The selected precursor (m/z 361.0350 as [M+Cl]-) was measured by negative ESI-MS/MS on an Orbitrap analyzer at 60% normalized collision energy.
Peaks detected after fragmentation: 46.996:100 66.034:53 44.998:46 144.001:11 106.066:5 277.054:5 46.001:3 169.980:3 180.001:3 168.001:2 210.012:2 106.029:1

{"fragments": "106.066 C7H8N-, 66.034 C4H4N-, 46.996 CH3S-", "formula": "C15H16ClFN2OS", "rdbe": "8", "smiles": "CSCCC(C(=O)Nc1ccc(F)c(Cl)c1)n1cccc1"}
